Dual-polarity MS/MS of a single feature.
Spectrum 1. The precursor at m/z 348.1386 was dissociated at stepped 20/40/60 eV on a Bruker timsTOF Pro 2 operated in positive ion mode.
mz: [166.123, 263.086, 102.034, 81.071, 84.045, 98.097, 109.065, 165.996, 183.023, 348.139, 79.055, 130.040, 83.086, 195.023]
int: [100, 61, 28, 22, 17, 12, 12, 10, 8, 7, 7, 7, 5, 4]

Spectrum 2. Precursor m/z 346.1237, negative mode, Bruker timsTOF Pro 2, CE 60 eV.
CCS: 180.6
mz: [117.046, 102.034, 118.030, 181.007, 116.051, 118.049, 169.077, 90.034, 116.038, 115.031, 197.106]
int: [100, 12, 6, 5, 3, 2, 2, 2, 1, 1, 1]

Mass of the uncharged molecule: 347.1313 from 348.1386 as [M+H]+, 347.1310 from 346.1237 as [M-H]-.
{"formula": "C17H21N3O3S", "fragments": "from the [M+H]+ precursor, 263.086 C13H15N2O2S+, 166.123 C10H16NO+, 102.034 C7H4N+, 84.045 C4H6NO+, 81.071 C6H9+", "smiles": "C=CCNC(=O)C1(NS(=O)(=O)c2ccc(C#N)cc2)CCCCC1"}
